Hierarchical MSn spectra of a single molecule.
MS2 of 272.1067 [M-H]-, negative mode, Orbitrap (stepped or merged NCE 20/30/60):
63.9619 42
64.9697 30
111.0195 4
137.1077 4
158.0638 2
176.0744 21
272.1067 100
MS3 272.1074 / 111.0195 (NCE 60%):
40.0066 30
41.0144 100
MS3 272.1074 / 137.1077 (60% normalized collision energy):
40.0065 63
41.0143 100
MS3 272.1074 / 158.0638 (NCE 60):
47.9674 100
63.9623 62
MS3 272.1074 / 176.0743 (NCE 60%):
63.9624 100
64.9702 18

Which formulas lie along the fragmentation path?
C11H18N3O3S-, minus C4H6N2O2 gives C7H12NOS-
C11H18N3O3S-, minus C4H4N2O gives C7H14NO2S-
So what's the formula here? C11H19N3O3S
Annotated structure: Cc1onc(N)c1S(=O)(=O)NC1CCCC1(C)C
